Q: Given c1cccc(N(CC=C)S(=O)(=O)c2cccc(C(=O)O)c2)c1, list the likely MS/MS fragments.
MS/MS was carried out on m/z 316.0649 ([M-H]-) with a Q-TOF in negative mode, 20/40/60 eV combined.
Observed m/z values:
peaks <- data.frame(mass_to_charge = c(63.963, 92.051, 132.082, 139.994, 196.044, 272.076, 316.066),
  height = c(3, 7, 100, 19, 46, 10, 16))
